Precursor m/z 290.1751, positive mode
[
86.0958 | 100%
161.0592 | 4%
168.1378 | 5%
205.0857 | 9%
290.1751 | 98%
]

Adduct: [M+H]+
Neutral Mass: 289.1678
Formula: C17H23NO3
Fragments: 205.0857 C12H13O3+; 168.1378 C10H18NO+; 161.0592 C10H9O2+; 86.0958 C5H12N+
Neutral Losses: C5H11N (piperidine) to 205.0857
Class: Organoheterocyclic compounds > Benzodioxoles
Np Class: Alkaloids / Lysine alkaloids
Groups: amide, benzene ring, piperidine
Smiles: O=C(CCCCc1ccc2c(c1)OCO2)N1CCCCC1
Name: Tetrahydropiperine
Reported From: Piper tuberculatum, Piper swartzianum, Piper longum
Instrument: Orbitrap ID-X
Collision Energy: NCE 20%
